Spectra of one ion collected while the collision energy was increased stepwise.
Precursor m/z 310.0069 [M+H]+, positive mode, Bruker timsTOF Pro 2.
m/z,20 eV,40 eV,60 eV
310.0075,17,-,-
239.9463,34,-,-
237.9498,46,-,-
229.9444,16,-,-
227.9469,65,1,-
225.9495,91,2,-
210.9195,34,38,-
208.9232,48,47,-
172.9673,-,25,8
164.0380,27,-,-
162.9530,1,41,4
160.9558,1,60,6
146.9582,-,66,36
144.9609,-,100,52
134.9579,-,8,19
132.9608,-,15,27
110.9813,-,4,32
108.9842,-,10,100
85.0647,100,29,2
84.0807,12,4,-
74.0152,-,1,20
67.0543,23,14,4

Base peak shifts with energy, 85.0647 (C5H9O+) first, then 108.9842 (C6H2Cl+) at the top of the ramp.
Base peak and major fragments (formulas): 237.9498 C7H6Cl2NO2S+; 225.9495 C6H6Cl2NO2S+; 208.9232 C6H3Cl2O2S+; 164.0380 C5H10NO3S+; 144.9609 C6H3Cl2+; 108.9842 C6H2Cl+; 85.0647 C5H9O+; 84.0807 C5H10N+. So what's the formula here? C11H13Cl2NO3S. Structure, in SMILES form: O=S(=O)(NCC1CCCO1)c1c(Cl)cccc1Cl.
